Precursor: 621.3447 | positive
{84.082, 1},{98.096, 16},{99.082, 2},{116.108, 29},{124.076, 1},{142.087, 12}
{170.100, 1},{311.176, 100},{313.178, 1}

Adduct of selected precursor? [2M+H]+. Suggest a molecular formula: C16H23FN2O3. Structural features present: alcohol, methoxy, urea, benzene ring, pyrrolidine, aryl fluoride. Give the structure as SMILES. COc1cc(CCNC(=O)N2CCC(C(C)O)C2)ccc1F. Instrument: Bruker timsTOF Pro 2. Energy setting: stepped 20/40/60 eV. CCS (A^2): 241.5.
